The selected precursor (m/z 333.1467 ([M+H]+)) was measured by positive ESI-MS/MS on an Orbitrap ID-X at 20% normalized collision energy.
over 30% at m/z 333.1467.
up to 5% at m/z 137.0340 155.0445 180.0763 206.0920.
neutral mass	332.1397
candidate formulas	C15H17FN6O2 (-0.8 ppm), C17H29ClS2 (-1.5 ppm), C18H16N6O (+2.6 ppm), C10H26ClN4O4P (+4.2 ppm); 31 CHNOPSFCl formulas within 5 ppm
formula	C15H17FN6O2
precursor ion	C15H18FN6O2+
smiles	Cc1ncnc(N2CCN(C(=O)c3ccc(=O)n(C)n3)CC2)c1F
